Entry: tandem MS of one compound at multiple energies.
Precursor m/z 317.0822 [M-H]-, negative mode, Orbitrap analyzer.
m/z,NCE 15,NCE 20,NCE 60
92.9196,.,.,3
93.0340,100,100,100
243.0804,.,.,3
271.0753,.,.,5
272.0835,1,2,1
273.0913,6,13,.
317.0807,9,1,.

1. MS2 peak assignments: 273.0913 C19H13O2-; 93.0340 C6H5O-
2. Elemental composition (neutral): C20H14O4
3. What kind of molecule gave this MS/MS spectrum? Benzofurans / Benzofuranones
4. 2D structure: O=C1OC(c2ccc(O)cc2)(c2ccc(O)cc2)c2ccccc21
5. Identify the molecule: phenolphthalein
